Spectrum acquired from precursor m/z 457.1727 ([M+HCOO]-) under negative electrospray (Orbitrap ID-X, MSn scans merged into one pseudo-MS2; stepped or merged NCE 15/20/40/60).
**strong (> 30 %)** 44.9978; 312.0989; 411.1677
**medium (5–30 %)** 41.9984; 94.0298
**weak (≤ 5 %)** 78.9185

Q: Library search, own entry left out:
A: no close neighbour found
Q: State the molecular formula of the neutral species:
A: C21H24N4O5
Q: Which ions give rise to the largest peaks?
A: 411.1677 C21H23N4O5-, 312.0989 C16H14N3O4-, 94.0298 C5H4NO-, 41.9984 CNO-
Q: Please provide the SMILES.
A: CCC(C)NC(=O)Cn1cccc(-c2nc(-c3ccc(OC)c(OC)c3)no2)c1=O
Q: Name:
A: N-(BUTAN-2-YL)-2-{3-[3-(3,4-DIMETHOXYPHENYL)-1,2,4-OXADIAZOL-5-YL]-2-OXO-1,2-DIHYDROPYRIDIN-1-YL}ACETAMIDE
